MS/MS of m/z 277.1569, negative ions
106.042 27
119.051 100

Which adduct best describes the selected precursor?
[M-H]-
What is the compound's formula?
C15H22N2O3
Major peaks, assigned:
119.051 C8H7O-; 106.042 C7H6O-
Q: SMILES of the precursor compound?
CC(CCc1ccc(O)cc1)NC(=O)N1CCOCC1
Which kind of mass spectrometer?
Bruker timsTOF Pro 2
Collision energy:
40 eV
Collision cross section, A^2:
188.8
